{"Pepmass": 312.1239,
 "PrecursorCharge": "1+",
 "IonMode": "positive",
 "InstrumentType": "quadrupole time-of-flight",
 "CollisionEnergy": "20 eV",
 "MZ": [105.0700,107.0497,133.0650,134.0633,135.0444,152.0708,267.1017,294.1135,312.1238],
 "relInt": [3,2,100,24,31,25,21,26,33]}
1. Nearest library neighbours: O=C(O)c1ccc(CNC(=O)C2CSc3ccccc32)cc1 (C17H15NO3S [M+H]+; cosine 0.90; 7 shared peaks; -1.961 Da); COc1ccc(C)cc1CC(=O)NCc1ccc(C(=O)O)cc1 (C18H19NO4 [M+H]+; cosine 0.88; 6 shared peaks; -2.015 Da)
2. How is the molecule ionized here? [M+H]+
3. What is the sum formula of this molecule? C18H17NO4
4. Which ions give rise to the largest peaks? 294.1135 C18H16NO3+; 267.1017 C17H15O3+; 152.0708 C8H10NO2+; 135.0444 C8H7O2+; 133.0650 C9H9O+
5. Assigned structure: O=C(O)c1ccc(CNC(=O)C2CCOc3ccccc32)cc1
6. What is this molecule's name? 4-{[(3,4-dihydro-2H-1-benzopyran-4-yl)formamido]methyl}benzoic acid
